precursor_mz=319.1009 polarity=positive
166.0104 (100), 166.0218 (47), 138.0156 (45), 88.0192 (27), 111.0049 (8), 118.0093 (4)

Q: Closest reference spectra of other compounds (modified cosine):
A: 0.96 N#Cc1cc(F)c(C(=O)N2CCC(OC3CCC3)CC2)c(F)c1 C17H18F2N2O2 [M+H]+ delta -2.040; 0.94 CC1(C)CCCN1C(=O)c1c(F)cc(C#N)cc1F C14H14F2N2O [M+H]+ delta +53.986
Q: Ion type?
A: [M+H]+
Q: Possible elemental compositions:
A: C15H12F2N4O2 (+2.5 ppm), C11H17F3O7 (+3.1 ppm), C8H17F3N6S2 (+8.8 ppm), C13H22Cl2F2O2 (-9.0 ppm); 66 CHNOPSFCl formulas within 10 ppm
Q: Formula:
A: C15H12F2N4O2
Q: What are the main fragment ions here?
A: 166.0104 C8H2F2NO+; 138.0156 C7H2F2N+; 118.0093 C7HFN+; 111.0049 C6HF2+
Q: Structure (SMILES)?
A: Cc1noc(C2CCN(C(=O)c3c(F)cc(C#N)cc3F)C2)n1
Q: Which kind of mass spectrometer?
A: Bruker timsTOF Pro 2
Q: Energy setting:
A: 60 eV
Q: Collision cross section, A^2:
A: 169.1
